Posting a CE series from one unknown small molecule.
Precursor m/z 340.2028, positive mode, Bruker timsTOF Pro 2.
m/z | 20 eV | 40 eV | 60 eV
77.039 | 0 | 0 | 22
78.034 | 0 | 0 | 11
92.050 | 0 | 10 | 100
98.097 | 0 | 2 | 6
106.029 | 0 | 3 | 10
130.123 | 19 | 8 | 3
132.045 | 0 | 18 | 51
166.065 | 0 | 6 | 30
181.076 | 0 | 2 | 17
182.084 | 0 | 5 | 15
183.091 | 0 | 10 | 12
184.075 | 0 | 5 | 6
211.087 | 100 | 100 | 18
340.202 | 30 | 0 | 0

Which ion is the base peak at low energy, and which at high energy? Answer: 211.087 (C13H11N2O+) and 92.050 (C6H6N+), respectively.
- How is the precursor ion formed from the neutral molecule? [M+H]+
- Major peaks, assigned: 211.087 C13H11N2O+, 183.091 C12H11N2+, 182.084 C12H10N2+, 181.076 C12H9N2+, 166.065 C12H8N+, 132.045 C8H6NO+, 130.123 C7H16NO+, 92.050 C6H6N+
- Molecular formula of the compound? C20H25N3O2
- Structure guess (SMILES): COCC1CCCN(C(=O)c2ccccc2NCc2cccnc2)C1
